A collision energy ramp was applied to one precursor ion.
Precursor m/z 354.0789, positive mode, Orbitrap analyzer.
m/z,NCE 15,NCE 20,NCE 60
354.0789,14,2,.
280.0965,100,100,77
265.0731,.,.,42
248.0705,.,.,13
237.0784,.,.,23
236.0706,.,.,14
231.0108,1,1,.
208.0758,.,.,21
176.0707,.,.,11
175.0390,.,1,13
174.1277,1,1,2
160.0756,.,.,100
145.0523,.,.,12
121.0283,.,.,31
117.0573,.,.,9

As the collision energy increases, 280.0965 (C17H14NO3+) gives way to 160.0756 (C10H10NO+) as the dominant ion.
Q: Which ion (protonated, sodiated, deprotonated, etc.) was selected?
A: [M+H]+
Q: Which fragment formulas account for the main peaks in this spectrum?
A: 280.0965 C17H14NO3+, 265.0731 C16H11NO3+, 248.0705 C16H10NO2+, 237.0784 C15H11NO2+, 236.0706 C15H10NO2+, 176.0707 C10H10NO2+, 160.0756 C10H10NO+, 145.0523 C9H7NO+
Q: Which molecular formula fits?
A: C19H15NO4S
Q: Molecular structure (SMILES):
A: COc1ccc(N2C=C3C(=O)c4ccccc4OC3SCC2=O)cc1
